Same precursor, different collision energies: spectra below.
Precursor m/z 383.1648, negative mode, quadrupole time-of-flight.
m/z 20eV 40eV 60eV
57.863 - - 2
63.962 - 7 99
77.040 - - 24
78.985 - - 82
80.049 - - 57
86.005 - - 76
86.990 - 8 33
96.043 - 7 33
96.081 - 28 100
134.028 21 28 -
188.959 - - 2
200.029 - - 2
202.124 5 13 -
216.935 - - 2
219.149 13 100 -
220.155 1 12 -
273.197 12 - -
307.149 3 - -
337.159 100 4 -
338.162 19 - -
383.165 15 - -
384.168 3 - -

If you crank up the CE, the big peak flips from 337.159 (C17H25N2O3S-) to 96.081 (C6H10N-).
ADDUCT	[M+HCOO]-
FRAGMENTS	337.159 C17H25N2O3S-, 273.197 C17H25N2O-, 219.149 C13H19N2O-, 202.124 C13H16NO-, 134.028 C4H8NO2S-, 96.081 C6H10N-, 86.990 C3H3OS-, 86.005 C3H4NS-
FORMULA	C17H26N2O3S
SMILES	CC(C)(C)CC(NC(=O)NCC1CS(=O)(=O)C1)c1ccccc1
